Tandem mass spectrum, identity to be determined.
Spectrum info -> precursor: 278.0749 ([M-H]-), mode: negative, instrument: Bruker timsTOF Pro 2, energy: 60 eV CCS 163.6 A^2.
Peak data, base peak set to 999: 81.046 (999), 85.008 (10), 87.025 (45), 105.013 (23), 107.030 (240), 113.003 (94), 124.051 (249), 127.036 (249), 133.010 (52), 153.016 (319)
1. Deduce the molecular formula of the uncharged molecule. C13H11F2N3O2
2. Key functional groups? amide, benzene ring, pyrimidine, aryl fluoride
3. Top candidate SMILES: Cc1cc(NC(=O)Cc2ccc(F)c(F)c2)nc(=O)[nH]1
4. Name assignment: 2-(3,4-difluorophenyl)-N-(6-methyl-2-oxo-1,2-dihydropyrimidin-4-yl)acetamide
